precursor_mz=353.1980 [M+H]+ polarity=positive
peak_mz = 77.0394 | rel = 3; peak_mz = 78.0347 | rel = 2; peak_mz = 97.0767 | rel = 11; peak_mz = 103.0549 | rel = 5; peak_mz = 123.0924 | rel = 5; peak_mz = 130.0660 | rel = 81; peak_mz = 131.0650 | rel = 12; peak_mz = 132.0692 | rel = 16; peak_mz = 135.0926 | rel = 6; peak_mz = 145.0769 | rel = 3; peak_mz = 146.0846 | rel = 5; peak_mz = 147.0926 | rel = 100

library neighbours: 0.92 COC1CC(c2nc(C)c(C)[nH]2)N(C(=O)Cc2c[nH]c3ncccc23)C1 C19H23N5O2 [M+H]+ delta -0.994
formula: C20H24N4O2
precursor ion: C20H25N4O2+
fragments: 147.0926 C9H11N2+; 135.0926 C8H11N2+; 132.0692 C8H8N2+; 130.0660 C9H8N+; 97.0767 C5H9N2+
name: 1-[(2S,4R)-2-(4,5-dimethyl-1H-imidazol-2-yl)-4-methoxypyrrolidin-1-yl]-2-(1H-indol-3-yl)ethan-1-one
smiles: COC1CC(c2nc(C)c(C)[nH]2)N(C(=O)Cc2c[nH]c3ccccc23)C1
instrument: Bruker timsTOF Pro 2
collision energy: 60 eV
ccs: 184.0
